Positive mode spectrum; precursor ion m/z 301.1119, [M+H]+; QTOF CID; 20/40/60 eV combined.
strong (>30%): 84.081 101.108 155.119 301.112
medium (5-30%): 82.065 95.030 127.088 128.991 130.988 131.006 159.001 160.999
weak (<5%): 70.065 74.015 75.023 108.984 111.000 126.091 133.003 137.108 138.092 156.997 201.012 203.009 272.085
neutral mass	300.1041
precursor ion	C14H19ClFN2O2+
formula	C14H18ClFN2O2
rdbe	6
smiles	NCC1CCN(C(=O)CCOc2ccc(F)cc2Cl)C1
name	1-[3-(aminomethyl)pyrrolidin-1-yl]-3-(2-chloro-4-fluorophenoxy)propan-1-one
